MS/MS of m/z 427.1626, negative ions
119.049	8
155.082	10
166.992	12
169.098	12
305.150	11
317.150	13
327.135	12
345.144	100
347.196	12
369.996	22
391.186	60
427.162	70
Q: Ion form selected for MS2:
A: [M+Cl]-
Q: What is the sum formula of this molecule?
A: C20H28N2O6
Q: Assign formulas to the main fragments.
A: 391.186 C20H27N2O6-, 347.196 C19H27N2O4-, 345.144 C18H21N2O5-, 327.135 C18H19N2O4-, 169.098 C8H13N2O2-
Q: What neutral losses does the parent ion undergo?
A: ClH (hydrogen chloride) to 391.186
Q: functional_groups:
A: ester, amide, phenol, benzene ring, epoxide
Q: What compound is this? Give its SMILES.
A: N(CCc1ccc(O)cc1)C(=O)C(CC(C)C)NC(=O)C1OC1C(=O)OCC
Q: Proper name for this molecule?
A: JPM-OEt
Q: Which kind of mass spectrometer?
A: Orbitrap ID-X
Q: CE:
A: stepped or merged NCE 15/20/60
